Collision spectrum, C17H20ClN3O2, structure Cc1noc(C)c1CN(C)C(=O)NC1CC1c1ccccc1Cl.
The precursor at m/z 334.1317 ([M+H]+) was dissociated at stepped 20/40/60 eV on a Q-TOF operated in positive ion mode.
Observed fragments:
m/z|Abundance|Annotation
68.0502|196|C4H6N+
110.0605|999|C6H8NO+
115.0556|27|C9H7+
116.0630|33|C9H8+
125.0157|62|C7H6Cl+
132.0817|22|C9H10N+
151.0319|22|C9H8Cl+
168.0580|354|C9H11ClN+
277.1111|58|
CCS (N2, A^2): 177.4
